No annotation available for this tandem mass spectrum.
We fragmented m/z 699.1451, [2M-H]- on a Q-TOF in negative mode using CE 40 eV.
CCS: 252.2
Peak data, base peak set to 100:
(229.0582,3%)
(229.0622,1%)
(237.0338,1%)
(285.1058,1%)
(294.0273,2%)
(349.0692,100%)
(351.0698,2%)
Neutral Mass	350.0759
Precursor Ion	C32H35N4O6S4-
Formula	C16H18N2O3S2
Rdbe	9
Groups	amide; sulfonamide; benzene ring; thiophene
Smiles	O=C(CCc1ccsc1)Nc1cccc(S(=O)(=O)NC2CC2)c1
